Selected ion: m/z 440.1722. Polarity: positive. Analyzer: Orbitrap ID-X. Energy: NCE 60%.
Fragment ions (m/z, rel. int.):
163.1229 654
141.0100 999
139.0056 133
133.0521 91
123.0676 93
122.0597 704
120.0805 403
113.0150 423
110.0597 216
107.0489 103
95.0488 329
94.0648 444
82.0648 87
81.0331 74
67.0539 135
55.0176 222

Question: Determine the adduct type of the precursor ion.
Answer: [M+H]+
Question: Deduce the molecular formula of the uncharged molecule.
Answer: C24H26ClN3O3
Question: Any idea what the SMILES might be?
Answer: O=C(COc1ccc(Cl)cc1)NCC(c1ccco1)N1CCN(c2ccccc2)CC1
